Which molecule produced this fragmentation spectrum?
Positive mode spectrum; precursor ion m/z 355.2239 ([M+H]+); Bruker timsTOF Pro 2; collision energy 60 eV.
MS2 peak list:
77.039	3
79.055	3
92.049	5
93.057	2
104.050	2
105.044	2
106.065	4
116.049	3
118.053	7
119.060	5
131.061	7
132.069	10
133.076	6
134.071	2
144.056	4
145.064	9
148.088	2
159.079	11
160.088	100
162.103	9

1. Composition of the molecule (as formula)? C19H26N6O
2. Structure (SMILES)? CCn1cc(C2OCCCC2NCc2cnc3c(c2)c(C)nn3C)cn1
